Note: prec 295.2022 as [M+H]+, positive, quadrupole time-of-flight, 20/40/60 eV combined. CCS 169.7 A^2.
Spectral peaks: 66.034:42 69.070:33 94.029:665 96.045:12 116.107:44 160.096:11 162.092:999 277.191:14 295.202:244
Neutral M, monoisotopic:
294.1943
What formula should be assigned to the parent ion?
C16H27N2O3+
Label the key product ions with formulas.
162.092 C10H12NO+, 116.107 C6H14NO+, 94.029 C5H4NO+
What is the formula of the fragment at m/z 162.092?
C10H12NO+
The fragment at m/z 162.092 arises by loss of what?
C6H15NO2
What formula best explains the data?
C16H26N2O3
Count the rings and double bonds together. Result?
5
functional_groups:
amide; alcohol
Deduced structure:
CN(CC(C)(CO)CO)C(=O)c1cccn1C1CCCC1
Compound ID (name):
1-cyclopentyl-N-[3-hydroxy-2-(hydroxymethyl)-2-methylpropyl]-N-methyl-1H-pyrrole-2-carboxamide
